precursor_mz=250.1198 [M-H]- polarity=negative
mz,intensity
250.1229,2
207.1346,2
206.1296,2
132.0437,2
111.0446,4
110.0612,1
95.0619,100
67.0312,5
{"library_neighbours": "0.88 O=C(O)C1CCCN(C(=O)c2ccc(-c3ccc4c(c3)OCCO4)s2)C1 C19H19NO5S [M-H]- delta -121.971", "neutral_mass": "251.1270", "formula": "C12H17N3O3", "fragments": "111.0446 C6H7O2-, 95.0619 C5H7N2-, 67.0312 C3H3N2-", "smiles": "OC(=O)C1(NC(=O)c2cnn(CC)c2)CCCC1", "instrument": "Bruker timsTOF Pro 2", "collision_energy": "40 eV", "ccs": "166.0"}
